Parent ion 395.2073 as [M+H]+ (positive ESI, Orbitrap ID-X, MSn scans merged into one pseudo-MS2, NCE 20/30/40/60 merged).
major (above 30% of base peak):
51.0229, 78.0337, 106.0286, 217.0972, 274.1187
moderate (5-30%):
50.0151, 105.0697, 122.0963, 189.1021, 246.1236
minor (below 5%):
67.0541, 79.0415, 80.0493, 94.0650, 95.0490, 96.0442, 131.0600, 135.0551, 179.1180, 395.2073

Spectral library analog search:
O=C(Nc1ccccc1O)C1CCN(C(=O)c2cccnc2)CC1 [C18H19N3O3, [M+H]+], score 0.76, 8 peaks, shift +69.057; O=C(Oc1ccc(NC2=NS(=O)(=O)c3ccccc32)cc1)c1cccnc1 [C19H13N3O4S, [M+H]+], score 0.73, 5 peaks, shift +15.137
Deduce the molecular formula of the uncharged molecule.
C22H26N4O3
Assign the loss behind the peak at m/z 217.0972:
C10H14N2O
Best-matching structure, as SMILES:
O=C(CNC(=O)C1CCCN(C(=O)c2ccncc2)C1)NCCc1ccccc1
